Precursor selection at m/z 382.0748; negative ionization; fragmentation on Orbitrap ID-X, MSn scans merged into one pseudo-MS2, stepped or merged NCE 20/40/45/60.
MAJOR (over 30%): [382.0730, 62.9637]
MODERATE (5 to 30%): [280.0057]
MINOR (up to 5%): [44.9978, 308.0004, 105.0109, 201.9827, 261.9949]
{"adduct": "[M-H]-", "neutral_mass": "383.0820", "precursor_ion": "C15H23Cl2NO4P-", "fragments": "280.0057 C10H13Cl2NO2P-; 62.9637 O2P-", "formula": "C15H24Cl2NO4P", "rdbe": "4", "class": "Halobenzenes", "groups": "secondary amine; benzene ring; aryl chloride", "smiles": "CCOC(OCC)P(=O)(O)CCCNCc1ccc(Cl)c(Cl)c1"}
